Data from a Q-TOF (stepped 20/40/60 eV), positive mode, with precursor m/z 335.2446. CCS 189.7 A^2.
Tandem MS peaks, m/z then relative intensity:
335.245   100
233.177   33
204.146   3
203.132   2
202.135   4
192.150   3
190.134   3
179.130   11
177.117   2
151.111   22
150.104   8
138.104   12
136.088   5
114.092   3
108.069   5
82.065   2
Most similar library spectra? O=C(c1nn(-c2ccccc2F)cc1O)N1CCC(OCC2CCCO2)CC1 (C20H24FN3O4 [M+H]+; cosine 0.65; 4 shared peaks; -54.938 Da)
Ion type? [M+H]+
Formulas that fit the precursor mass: C18H30N4O2 (+1.3 ppm), C15H31FN4O3 (-2.1 ppm), C17H35ClN2O2 (-4.1 ppm), C11H27FN10O (+6.0 ppm), C16H29F3N4 (+8.7 ppm); 14 CHNOPSFCl formulas within 10 ppm
Give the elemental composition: C18H30N4O2
How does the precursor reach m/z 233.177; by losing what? C5H10O2
Structure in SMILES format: Cc1cc(CN2CCC(OC3CCOCC3)CC2)nc(N(C)C)n1
